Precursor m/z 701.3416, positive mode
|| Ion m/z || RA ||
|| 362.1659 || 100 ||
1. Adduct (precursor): [2M+Na]+
2. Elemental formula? C17H23F2N3O2
3. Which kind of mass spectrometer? Bruker timsTOF Pro 2
4. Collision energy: 20 eV
5. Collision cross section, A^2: 254.0
